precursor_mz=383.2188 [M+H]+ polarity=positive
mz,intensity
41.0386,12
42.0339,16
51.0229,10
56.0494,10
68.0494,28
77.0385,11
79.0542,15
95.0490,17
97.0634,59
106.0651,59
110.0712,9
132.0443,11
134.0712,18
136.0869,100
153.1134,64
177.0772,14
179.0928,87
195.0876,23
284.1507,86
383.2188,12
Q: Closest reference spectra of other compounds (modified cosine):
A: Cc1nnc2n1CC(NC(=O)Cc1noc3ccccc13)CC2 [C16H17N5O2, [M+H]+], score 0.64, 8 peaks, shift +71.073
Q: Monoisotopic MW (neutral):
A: 382.2117
Q: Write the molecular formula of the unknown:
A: C20H26N6O2
Q: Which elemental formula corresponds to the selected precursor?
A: C20H27N6O2+
Q: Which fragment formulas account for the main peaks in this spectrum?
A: 284.1507 C15H18N5O+; 179.0928 C8H11N4O+; 153.1134 C7H13N4+; 136.0869 C7H10N3+; 134.0712 C7H8N3+; 106.0651 C7H8N+; 97.0634 C4H7N3+; 68.0494 C4H6N+
Q: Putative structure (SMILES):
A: Cc1nnc2n1CC(NC(=O)Nc1cccc(CN3CCCCC3=O)c1)CC2
Q: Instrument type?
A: Orbitrap ID-X, MSn scans merged into one pseudo-MS2
Q: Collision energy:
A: merged NCE 20/40/45/60
